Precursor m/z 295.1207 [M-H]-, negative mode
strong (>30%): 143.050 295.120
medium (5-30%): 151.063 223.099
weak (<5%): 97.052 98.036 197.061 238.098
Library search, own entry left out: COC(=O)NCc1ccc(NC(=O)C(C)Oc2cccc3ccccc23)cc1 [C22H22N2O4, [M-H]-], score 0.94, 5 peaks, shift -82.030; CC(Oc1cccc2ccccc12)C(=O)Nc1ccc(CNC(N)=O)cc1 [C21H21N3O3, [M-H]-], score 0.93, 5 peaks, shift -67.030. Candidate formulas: C11H19F3N4S (-0.9 ppm), C16H16N4O2 (+2.2 ppm), C12H21FO7 (+2.9 ppm), C8H21ClN8S (-6.3 ppm), C15H20O6 (+6.7 ppm); 28 CHNOPSFCl formulas within 10 ppm. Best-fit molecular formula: C16H16N4O2. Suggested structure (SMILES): CC(Oc1cccc2ccccc12)C(=O)Nc1ncnn1C. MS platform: Bruker timsTOF Pro 2. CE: 20 eV. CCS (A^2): 172.7.
